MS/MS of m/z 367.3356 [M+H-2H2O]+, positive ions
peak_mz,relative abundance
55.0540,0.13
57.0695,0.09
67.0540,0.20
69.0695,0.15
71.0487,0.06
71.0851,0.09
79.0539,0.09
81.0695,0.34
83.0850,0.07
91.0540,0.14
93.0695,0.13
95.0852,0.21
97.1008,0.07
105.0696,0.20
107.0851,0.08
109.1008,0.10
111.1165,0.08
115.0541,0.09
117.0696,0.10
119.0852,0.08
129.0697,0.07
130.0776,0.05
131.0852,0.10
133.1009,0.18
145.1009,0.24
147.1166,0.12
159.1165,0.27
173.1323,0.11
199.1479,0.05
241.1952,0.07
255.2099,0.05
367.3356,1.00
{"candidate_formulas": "C27H46O2 (-0.8 ppm), C22H47ClN4 (+1.3 ppm), C20H46N6S (-2.5 ppm), C20H43FN6O (+3.0 ppm), C24H47FO3 (-3.7 ppm)", "formula": "C27H46O2", "fragments": "159.1165 C12H15+; 145.1009 C11H13+; 81.0695 C6H9+", "class": "Steroids and steroid derivatives", "groups": "alcohol, steroid-type tetracycle", "name": "7alpha-Hydroxycholesterol", "smiles": "CC12CCC(O)CC1=CC(O)C1C2CCC2(C)C(C(C)CCCC(C)C)CCC12", "instrument": "Orbitrap ID-X, MSn scans merged into one pseudo-MS2", "collision_energy": "stepped or merged NCE 20/30/40/60"}
